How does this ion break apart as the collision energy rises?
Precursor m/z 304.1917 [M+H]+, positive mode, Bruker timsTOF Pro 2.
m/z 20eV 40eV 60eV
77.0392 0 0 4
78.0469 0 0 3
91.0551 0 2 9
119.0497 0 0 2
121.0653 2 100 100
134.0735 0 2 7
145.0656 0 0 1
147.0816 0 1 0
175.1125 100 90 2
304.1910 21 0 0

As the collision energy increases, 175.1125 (C12H15O+) gives way to 121.0653 (C8H9O+) as the dominant ion.
What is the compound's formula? C18H25NO3
Any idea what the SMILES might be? COc1ccc(C2(C(=O)NCC3CCCO3)CCCC2)cc1
Name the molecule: 1-(4-methoxyphenyl)-N-[(oxolan-2-yl)methyl]cyclopentane-1-carboxamide
